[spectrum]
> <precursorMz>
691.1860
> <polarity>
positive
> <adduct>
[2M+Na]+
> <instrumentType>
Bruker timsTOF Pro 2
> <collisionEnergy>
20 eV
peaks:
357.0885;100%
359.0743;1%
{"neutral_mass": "334.0987", "formula": "C16H18N2O4S", "rdbe": "9"}
